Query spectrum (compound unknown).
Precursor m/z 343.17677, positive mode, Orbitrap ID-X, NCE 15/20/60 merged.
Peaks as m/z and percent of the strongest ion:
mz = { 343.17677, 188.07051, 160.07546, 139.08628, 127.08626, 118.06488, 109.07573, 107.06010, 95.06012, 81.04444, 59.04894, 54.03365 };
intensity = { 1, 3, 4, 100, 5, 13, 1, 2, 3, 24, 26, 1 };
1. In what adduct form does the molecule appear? [M+H]+
2. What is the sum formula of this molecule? C18H22N4O3
3. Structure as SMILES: COCCn1cc(CNC(=O)C2Cc3ccccc3N2C(C)=O)cn1
4. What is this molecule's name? (2S)-1-acetyl-N-{[1-(2-methoxyethyl)-1H-pyrazol-4-yl]methyl}-2,3-dihydro-1H-indole-2-carboxamide
